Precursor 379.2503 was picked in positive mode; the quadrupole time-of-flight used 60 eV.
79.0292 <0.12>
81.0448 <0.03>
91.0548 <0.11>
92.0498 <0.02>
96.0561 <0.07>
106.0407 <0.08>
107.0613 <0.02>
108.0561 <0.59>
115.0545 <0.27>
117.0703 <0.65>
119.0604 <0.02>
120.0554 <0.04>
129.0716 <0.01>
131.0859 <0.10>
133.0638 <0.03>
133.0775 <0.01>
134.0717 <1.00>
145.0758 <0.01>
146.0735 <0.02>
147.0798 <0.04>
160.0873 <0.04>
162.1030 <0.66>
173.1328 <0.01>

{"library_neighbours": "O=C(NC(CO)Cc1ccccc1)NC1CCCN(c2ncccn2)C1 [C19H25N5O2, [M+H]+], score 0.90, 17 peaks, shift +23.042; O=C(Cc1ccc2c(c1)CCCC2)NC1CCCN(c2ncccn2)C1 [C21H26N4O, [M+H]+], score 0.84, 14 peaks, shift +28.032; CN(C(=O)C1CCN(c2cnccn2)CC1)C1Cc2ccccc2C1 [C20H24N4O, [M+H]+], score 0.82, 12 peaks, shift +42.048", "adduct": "[M+H]+", "neutral_mass": "378.2420", "formula": "C23H30N4O", "precursor_ion": "C23H31N4O+", "fragments": "162.1030 C9H12N3+; 134.0717 C7H8N3+; 131.0859 C10H11+; 117.0703 C9H9+; 115.0545 C9H7+; 108.0561 C5H6N3+; 106.0407 C5H4N3+; 79.0292 C4H3N2+", "smiles": "CC(C)(C)c1ccc(C2(C(=O)NC3CCCN(c4ncccn4)C3)CC2)cc1"}
